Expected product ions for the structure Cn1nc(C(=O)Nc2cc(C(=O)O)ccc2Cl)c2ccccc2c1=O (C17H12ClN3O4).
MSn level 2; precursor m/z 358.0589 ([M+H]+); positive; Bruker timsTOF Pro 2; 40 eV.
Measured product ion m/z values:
# m/z  INTENSITY  ion
304.0713  16  C17H10N3O3+
187.0505  28  C10H7N2O2+
170.0005  20  C7H5ClNO2+
159.0557  80  C9H7N2O+
131.0610  23  C8H7N2+
130.0290  100  C8H4NO+
102.0338  10  C7H4N+
90.0335  9  C6H4N+
